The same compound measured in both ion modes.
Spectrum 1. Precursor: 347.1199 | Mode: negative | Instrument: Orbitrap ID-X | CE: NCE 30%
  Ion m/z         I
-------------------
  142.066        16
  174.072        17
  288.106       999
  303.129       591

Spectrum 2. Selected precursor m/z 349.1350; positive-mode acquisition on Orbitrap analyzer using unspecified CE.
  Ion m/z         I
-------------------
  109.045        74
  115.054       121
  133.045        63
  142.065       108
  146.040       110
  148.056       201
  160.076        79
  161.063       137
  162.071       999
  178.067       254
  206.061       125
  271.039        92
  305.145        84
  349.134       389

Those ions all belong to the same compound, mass 348.1272 from 347.1199 as [M-H]-; 348.1277 from 349.1350 as [M+H]+.
formula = C21H17FN2O2
fragments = from the [M+H]+ precursor, 206.061 C11H9FNO2+, 178.067 C10H9FNO+, 162.071 C10H9FN+, 161.063 C10H8FN+, 148.056 C9H7FN+
class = Indoles and derivatives / Indolyl carboxylic acids and derivatives
smiles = Cc1c(Cc2ccc3ccccc3n2)c2cc(F)ccc2n1CC(=O)O
